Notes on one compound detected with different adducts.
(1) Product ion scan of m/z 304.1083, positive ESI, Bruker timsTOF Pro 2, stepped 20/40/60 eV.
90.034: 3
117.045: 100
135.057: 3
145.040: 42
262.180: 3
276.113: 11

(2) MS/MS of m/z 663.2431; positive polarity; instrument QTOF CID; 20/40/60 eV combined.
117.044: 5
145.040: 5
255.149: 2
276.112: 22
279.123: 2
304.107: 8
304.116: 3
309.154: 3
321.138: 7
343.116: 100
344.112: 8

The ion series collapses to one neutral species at 320.1276 from 304.1083 as [M+H-NH3]+, 320.1269 from 663.2431 as [2M+Na]+.
Q: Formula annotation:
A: C18H16N4O2
Q: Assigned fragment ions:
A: from the [2M+Na]+ precursor, 343.116 C18H16N4NaO2+; 276.112 C17H14N3O+; 145.040 C8H5N2O+; 117.044 C7H5N2+
Q: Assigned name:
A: (3S)-2-{1H-pyrrolo[2,3-b]pyridine-6-carbonyl}-1,2,3,4-tetrahydroisoquinoline-3-carboxamide
Q: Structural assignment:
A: NC(=O)C1Cc2ccccc2CN1C(=O)c1ccc2cc[nH]c2n1
